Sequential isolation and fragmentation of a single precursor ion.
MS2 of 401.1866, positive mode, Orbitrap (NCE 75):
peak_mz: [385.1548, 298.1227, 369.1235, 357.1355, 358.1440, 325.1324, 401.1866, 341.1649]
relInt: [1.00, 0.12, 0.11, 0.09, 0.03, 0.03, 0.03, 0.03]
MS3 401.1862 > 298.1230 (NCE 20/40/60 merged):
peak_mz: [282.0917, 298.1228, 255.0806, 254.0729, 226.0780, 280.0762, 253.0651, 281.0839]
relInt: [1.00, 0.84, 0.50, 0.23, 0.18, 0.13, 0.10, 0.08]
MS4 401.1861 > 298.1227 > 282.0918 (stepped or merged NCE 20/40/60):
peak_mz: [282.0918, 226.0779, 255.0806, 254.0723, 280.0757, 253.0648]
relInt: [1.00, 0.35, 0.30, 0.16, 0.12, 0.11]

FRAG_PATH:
C25H25N2O3+ -(C4H9NO2)-> C21H16NO+ -(CH4)-> C20H12NO+
- Note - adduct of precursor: [M]+
- Molecular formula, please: C25H25N2O3+
- Proposed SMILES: COC(=O)c1ccccc1-c1c2ccc(=[N+](C)C)cc-2oc2cc(N(C)C)ccc12
- Name: TMRM
